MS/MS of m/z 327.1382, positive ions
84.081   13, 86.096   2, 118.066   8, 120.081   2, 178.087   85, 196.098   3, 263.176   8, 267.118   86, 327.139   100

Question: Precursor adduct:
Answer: [M+H]+
Question: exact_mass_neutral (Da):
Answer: 326.1300
Question: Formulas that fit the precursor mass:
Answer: C15H22N2O4S (+2.7 ppm), C13H25ClFN2O2P (-5.2 ppm), C15H25ClF2OS (+8.1 ppm), C8H14F4N10 (-9.1 ppm); 54 CHNOPSFCl formulas within 10 ppm
Question: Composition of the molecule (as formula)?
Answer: C15H22N2O4S
Question: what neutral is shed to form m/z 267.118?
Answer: C2H4O2
Question: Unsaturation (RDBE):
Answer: 6
Question: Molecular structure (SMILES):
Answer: COC(=O)CNc1ccc(C)c(S(=O)(=O)N2CCCCC2)c1
Question: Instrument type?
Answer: Bruker timsTOF Pro 2
Question: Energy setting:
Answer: 20 eV
Question: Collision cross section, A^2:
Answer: 167.2
